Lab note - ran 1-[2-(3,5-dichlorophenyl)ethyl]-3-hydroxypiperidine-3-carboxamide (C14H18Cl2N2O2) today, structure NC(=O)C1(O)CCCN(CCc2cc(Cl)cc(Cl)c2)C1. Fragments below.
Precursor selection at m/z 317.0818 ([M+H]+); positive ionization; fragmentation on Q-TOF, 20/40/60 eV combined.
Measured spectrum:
strong (>30%): 172.993 [C8H7Cl2+] 272.061 [C13H16Cl2NO+] 317.082 [C14H19Cl2N2O2+]
medium (5-30%): 101.039 [C8H5+] 102.047 [C8H6+] 112.076 [C6H10NO+] 137.016 [C8H6Cl+] 282.045 [C14H14Cl2NO+]
